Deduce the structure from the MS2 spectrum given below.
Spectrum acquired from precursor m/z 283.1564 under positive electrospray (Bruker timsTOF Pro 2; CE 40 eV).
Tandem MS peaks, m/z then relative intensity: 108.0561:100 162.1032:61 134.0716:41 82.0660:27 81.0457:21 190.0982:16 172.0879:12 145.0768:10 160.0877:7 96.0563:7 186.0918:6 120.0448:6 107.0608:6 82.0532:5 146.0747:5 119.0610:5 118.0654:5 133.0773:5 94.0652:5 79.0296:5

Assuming [M+H]+, subtracting the adduct gives 283.1564 - 1.0073 = 282.1491 Da for the neutral.
Formula: C16H18N4O, +3.8 ppm, RDBE 10 (one of 20 candidates at 10 ppm).
Interpreting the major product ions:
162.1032 C9H12N3+, loss of C7H7NO
134.0716 C7H8N3+, loss of C9H11NO
108.0561 C5H6N3+, loss of C11H13NO
82.0660 C5H8N+, loss of C11H11N3O
81.0457 C4H5N2+, loss of C12H14N2O
Assign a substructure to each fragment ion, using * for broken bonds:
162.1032 *C1CCN(c2cnccn2)CC1
82.0660 *C1CCN(*)CC1
81.0457 *c1cnccn1
We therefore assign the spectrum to O=C(Nc1ccccc1)C1CCN(c2cnccn2)CC1, a compound of formula C16H18N4O.
A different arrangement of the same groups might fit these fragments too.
